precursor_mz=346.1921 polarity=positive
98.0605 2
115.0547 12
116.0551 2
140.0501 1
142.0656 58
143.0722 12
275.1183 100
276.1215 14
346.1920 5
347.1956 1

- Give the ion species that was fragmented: [M+H]+
- Formula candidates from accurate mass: C22H23N3O (+2.1 ppm), C14H27N5O3S (+3.9 ppm), C16H25F2N3O3 (-4.6 ppm), C15H20FN9 (+6.5 ppm); 37 CHNOPSFCl formulas within 10 ppm
- Which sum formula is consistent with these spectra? C22H23N3O
- Fragment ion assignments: 275.1183 C18H15N2O+, 142.0656 C10H8N+
- Which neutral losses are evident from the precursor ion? C4H9N (pyrrolidine) to 275.1183
- Write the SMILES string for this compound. c1ccc2cc(CNc3ccc(C(=O)N4CCCC4)cc3C)cnc2c1
- MS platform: Bruker timsTOF Pro 2
- Which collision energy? 20/40/60 eV combined
- CCS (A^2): 181.2
